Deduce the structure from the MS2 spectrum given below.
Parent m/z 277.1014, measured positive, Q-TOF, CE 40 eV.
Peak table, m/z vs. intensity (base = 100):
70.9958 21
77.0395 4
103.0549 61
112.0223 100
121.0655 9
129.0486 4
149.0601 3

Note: [M+H]+ assumed; M = 277.1014 - 1.0073 = 276.0941 Da.
36 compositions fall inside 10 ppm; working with C14H16N2O2S (+3.2 ppm; RDBE 8).
Working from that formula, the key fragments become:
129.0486 C5H9N2S+, loss of C9H8O2
121.0655 C8H9O+, loss of C6H8N2OS
112.0223 C5H6NS+, loss of C9H11NO2
103.0549 C8H7+, loss of C6H10N2O2S
77.0395 C6H5+, loss of C8H12N2O2S; phenyl
Fragmentation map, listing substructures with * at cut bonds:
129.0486 *NCc1csc(C)n1
112.0223 *Cc1csc(C)n1
103.0549 *C(*)(C)c1ccccc1
77.0395 *c1ccccc1
Answer: 2-{[(2-methyl-1,3-thiazol-4-yl)methyl]amino}-2-phenylpropanoic acid; C14H16N2O2S; Cc1nc(CNC(C)(C(=O)O)c2ccccc2)cs1
Stereochemistry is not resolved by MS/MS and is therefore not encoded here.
